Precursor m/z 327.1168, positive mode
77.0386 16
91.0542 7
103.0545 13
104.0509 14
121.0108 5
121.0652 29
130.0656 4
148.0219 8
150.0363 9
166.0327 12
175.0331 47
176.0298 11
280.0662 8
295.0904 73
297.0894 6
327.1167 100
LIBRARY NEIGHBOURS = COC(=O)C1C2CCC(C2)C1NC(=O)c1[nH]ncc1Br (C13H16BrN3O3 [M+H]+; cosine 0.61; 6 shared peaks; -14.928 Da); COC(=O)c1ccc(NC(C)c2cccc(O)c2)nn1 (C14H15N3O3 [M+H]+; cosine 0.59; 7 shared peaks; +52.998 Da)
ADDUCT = [M+H]+
FORMULA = C18H18N2O2S
NEUTRAL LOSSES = CH4O (methanol) to 295.0904
DIAGNOSTIC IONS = 91.0542 = benzyl/tropylium; 77.0386 = phenyl
SMILES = COCCc1ccc(Oc2ncnc3sc4c(c23)CCC4)cc1
INSTRUMENT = Bruker timsTOF Pro 2
COLLISION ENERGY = stepped 20/40/60 eV
CCS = 180.8
